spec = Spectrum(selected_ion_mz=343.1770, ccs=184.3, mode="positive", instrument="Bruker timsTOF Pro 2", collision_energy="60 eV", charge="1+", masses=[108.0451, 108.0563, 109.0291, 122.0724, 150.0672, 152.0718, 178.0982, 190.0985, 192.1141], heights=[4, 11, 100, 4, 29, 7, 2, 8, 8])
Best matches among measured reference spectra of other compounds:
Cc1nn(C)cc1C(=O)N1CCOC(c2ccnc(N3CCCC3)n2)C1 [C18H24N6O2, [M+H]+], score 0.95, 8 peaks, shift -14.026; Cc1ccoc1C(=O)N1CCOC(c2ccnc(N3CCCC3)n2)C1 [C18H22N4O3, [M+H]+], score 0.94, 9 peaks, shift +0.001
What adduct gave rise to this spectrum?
[M+H]+
Neutral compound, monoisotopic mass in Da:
342.1692
MolecularFormula:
C18H22N4O3
Precursor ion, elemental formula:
C18H23N4O3+
Give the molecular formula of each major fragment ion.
192.1141 C10H14N3O+, 190.0985 C10H12N3O+, 152.0718 C8H10NO2+, 150.0672 C7H8N3O+, 122.0724 C6H8N3+, 109.0291 C6H5O2+, 108.0563 C5H6N3+, 108.0451 C6H6NO+
For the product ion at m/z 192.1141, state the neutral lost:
C8H9NO2
Resolved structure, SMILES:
Cc1ccc(C(=O)N2CCOC(c3ccnc(N4CCCC4)n3)C2)o1
